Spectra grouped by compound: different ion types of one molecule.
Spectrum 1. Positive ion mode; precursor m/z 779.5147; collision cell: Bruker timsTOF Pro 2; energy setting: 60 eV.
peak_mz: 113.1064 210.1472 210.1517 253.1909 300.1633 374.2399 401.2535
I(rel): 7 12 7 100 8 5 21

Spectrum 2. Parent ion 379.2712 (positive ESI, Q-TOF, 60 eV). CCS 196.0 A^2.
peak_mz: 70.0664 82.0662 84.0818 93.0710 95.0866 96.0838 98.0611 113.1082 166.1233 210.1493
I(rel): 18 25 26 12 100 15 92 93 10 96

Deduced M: 378.2627 from 779.5147 as [2M+Na]+; 378.2639 from 379.2712 as [M+H]+.
Provide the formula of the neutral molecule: C20H34N4O3. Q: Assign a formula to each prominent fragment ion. from the [2M+Na]+ precursor, 401.2535 C20H34N4NaO3+, 253.1909 C14H25N2O2+, 113.1064 C6H13N2+. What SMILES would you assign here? CC(C)(C)c1nc(CN2CCCN(C(=O)C(O)C3CCCCC3)CC2)no1.
